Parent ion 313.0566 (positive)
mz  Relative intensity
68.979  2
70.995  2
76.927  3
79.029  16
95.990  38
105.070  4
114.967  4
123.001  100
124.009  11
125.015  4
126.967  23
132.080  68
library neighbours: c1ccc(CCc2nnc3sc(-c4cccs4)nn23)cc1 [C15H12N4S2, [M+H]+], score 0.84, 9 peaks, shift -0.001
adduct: [M+H]+
formula: C15H12N4S2
smiles: Cc1cc(C)cc(-c2nnc3sc(-c4cccs4)nn23)c1
instrument: Orbitrap ID-X
collision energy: 60% (normalized)
